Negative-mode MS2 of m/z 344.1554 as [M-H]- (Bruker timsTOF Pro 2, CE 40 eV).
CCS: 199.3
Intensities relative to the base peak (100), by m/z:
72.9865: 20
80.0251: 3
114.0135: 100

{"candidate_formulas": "C17H23N5OS (+1.0 ppm), C15H28N3O2PS (-3.8 ppm), C19H21F2N3O (-7.5 ppm); 46 CHNOPSFCl formulas within 10 ppm", "formula": "C17H23N5OS", "smiles": "n1nc(NC(=O)NC2CCN(CCc3ccccc3)CC2)sc1C"}
